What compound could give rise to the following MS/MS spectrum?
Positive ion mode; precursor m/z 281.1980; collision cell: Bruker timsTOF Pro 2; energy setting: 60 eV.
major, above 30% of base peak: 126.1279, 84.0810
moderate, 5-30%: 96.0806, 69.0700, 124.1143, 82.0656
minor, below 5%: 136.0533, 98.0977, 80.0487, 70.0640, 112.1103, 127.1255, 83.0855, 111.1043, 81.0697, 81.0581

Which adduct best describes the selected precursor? [M+H]+. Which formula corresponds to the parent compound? C14H24N4O2. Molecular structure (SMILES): CCOC(=O)c1cnn(CCN2CCC(C)CC2)c1N. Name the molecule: ethyl 5-amino-1-[2-(4-methylpiperidin-1-yl)ethyl]-1H-pyrazole-4-carboxylate.
